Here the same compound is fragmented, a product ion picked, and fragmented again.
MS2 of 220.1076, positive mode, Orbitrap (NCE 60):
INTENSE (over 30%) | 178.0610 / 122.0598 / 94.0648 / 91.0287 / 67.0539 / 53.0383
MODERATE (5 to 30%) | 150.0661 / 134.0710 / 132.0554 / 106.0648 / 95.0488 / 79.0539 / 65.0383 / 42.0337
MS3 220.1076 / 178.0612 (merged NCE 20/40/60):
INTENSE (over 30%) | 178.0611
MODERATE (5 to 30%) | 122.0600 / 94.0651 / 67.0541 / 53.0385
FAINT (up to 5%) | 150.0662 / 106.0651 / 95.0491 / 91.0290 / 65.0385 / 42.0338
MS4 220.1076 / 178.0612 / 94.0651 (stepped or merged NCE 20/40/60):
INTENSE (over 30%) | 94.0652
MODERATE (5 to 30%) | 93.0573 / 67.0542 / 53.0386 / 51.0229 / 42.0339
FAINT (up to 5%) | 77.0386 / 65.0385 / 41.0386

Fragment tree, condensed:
C11H14N3O2+, minus C3H6 gives C8H8N3O2+
Which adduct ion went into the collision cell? [M+H]+
So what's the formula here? C11H13N3O2
Which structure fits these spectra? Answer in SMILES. Cc1cc(C(=O)O)c2cnn(C(C)C)c2n1
Annotated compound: 1-Isopropyl-6-methyl-1H-pyrazolo[3,4-b]pyridine-4-carboxylic acid
